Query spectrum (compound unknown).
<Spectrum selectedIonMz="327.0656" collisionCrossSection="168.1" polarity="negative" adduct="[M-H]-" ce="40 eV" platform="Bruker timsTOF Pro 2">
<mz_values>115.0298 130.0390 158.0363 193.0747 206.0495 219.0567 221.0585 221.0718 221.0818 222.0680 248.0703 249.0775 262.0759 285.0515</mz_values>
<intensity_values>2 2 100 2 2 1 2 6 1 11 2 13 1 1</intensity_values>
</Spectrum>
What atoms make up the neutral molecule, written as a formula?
C16H13ClN4O2
Substance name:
2-chloro-5-acetamido-N-(2H-indazol-6-yl)benzamide
Resolved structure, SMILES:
CC(=O)Nc1ccc(Cl)c(C(=O)Nc2ccc3c[nH]nc3c2)c1
